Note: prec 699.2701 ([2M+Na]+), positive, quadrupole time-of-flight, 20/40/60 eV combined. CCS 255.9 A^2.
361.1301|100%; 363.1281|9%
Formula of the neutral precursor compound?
C17H23ClN2O3
